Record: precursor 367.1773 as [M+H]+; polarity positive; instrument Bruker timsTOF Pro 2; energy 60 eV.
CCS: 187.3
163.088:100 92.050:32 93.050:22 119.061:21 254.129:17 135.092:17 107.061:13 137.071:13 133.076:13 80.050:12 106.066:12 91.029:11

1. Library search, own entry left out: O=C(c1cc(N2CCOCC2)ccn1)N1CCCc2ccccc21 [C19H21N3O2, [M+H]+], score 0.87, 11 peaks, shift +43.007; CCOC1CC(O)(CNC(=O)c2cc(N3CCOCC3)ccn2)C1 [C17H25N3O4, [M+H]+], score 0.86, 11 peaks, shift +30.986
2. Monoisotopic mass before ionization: 366.1692
3. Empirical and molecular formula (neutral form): C20H22N4O3
4. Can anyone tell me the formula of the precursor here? C20H23N4O3+
5. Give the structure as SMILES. O=C(NC1CC1)c1cccc(NC(=O)c2cc(N3CCOCC3)ccn2)c1
6. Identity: N-[3-(cyclopropylcarbamoyl)phenyl]-4-(morpholin-4-yl)pyridine-2-carboxamide
